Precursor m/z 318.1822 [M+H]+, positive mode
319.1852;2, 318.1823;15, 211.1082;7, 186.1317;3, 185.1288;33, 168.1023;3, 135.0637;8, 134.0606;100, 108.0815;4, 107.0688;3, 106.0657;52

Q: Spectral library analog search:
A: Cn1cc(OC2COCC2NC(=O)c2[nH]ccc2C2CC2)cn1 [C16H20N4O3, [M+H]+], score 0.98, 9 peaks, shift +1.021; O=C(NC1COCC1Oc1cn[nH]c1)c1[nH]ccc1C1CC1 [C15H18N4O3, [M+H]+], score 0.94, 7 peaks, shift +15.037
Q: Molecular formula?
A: C17H23N3O3
Q: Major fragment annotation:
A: 211.1082 C10H15N2O3+, 185.1288 C9H17N2O2+, 134.0606 C8H8NO+, 108.0815 C7H10N+, 106.0657 C7H8N+
Q: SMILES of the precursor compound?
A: O=C1CCC(NC(=O)c2[nH]ccc2C2CC2)C(C2CCCO2)N1
Q: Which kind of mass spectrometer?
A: Bruker timsTOF Pro 2
Q: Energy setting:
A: 20 eV
Q: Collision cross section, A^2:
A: 177.2
